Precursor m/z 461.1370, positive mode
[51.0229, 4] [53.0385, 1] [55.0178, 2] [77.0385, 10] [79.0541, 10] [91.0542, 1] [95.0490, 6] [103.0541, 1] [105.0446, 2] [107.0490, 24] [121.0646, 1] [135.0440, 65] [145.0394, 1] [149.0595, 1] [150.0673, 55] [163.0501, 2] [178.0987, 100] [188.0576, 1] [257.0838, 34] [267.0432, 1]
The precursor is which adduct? [M+H]+. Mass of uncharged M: 460.1304. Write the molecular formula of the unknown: C22H24N2O7S. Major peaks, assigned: 257.0838 C12H17O4S+; 178.0987 C11H14O2+; 150.0673 C9H10O2+; 135.0440 C8H7O2+; 107.0490 C7H7O+. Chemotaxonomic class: Isoindoles and derivatives / Isoindolines. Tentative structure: CCOc1cc(C(CS(C)(=O)=O)N2C(=O)c3cccc(NC(C)=O)c3C2=O)ccc1OC. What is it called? Apremilast. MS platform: Orbitrap ID-X, MSn scans merged into one pseudo-MS2. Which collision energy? merged NCE 15/20/40/60.
